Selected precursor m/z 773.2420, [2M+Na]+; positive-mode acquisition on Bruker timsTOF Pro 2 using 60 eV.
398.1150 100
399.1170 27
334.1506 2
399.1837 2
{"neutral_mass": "375.1253", "formula": "C18H21N3O4S", "rdbe": "10"}
